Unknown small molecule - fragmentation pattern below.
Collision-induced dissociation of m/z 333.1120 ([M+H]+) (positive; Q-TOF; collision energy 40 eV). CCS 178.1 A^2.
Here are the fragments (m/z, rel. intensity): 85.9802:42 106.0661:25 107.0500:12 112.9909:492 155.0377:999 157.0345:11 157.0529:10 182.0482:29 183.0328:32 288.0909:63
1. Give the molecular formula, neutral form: C16H17ClN4O2
2. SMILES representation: CC(C)c1ncc(Cl)c(C(=O)NC(C(N)=O)c2ccccc2)n1
